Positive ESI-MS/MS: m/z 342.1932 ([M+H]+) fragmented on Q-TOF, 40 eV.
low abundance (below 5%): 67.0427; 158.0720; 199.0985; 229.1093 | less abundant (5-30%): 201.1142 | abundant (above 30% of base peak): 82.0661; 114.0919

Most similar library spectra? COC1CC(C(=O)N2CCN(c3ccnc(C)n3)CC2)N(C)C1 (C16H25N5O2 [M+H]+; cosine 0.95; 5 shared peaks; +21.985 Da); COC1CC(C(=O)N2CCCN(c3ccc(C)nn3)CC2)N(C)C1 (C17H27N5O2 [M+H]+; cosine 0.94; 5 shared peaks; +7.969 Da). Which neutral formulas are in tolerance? C15H32FNO2S2 (+0.2 ppm), C15H24FN5O3 (-1.2 ppm), C18H23N5O2 (+2.2 ppm), C13H23F4N5O (+6.0 ppm); 32 CHNOPSFCl formulas within 10 ppm. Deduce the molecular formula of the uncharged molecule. C18H23N5O2. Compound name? (2S,4S)-4-methoxy-1-methyl-2-{3-phenyl-5H,6H,7H,8H-[1,2,4]triazolo[4,3-a]pyrazine-7-carbonyl}pyrrolidine. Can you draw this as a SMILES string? COC1CC(C(=O)N2CCn3c(nnc3-c3ccccc3)C2)N(C)C1.
